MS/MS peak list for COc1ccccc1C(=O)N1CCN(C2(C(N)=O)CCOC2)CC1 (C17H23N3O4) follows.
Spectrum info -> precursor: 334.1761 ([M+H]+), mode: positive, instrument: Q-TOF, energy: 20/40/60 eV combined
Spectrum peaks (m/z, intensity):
{77.040, 104}(C6H5+)  {92.026, 46}  {135.045, 999}(C8H7O2+)  {289.155, 150}(C16H21N2O3+)  {334.176, 237}(C17H24N3O4+)
CCS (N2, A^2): 177.9
